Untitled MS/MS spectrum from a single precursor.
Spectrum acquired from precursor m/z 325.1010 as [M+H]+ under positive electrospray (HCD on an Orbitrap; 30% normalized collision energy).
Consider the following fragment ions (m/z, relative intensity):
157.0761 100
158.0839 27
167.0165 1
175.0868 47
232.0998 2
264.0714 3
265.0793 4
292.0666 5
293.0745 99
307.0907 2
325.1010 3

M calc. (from [M+H]+): 325.1010 - 1.0073 = 324.0937 Da
40 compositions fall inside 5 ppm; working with C18H16N2O2S (+1.5 ppm; RDBE 12).
So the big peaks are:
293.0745 C17H13N2OS+, loss of methanol (CH4O)
292.0666 C17H12N2OS+, loss of CH5O
265.0793 C16H13N2S+, loss of C2H4O2
158.0839 C10H10N2+, loss of C8H7O2S
157.0761 C10H9N2+, loss of C8H8O2S
The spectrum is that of methyl 2-{[(3-methylquinoxalin-2-yl)methyl]sulfanyl}benzoate, C18H16N2O2S, SMILES COC(=O)c1ccccc1SCc1nc2ccccc2nc1C.
